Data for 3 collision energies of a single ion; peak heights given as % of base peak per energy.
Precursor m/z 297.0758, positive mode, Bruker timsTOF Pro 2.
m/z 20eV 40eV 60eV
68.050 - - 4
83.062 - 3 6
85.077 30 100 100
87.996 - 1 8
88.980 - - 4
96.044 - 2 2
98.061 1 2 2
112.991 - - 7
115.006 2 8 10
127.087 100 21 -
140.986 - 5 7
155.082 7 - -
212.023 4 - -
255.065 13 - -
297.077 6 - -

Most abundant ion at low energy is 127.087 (C6H11N2O+); at high energy it is 85.077 (C4H9N2+).
Q: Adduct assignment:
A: [M+H]+
Q: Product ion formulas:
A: 255.065 C10H12ClN4O2+; 127.087 C6H11N2O+; 85.077 C4H9N2+
Q: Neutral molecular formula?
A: C12H13ClN4O3
Q: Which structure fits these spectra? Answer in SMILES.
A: CC(=O)N1CCC(N)(c2nc(-c3ccc(Cl)o3)no2)C1
Q: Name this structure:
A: 1-{3-amino-3-[3-(5-chlorofuran-2-yl)-1,2,4-oxadiazol-5-yl]pyrrolidin-1-yl}ethan-1-one
